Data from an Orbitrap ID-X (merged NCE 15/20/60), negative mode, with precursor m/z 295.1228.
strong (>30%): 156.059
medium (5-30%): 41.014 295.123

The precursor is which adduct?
[M-H]-
Mass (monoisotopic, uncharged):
296.1307
Formulas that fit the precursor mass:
C12H22ClFN2O3 (-0.7 ppm), C8H21ClN8S (+0.8 ppm), C13H20N4O2S (-2.1 ppm), C14H26Cl2O2 (-3.1 ppm), C15H21ClN2O2 (+3.1 ppm); 13 CHNOPSFCl formulas within 5 ppm
Identify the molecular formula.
C13H20N4O2S
Can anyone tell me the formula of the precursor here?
C13H19N4O2S-
Write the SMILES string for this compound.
CC(C)(C)c1nsc(NC(=O)NC2C=CC(CO)C2)n1
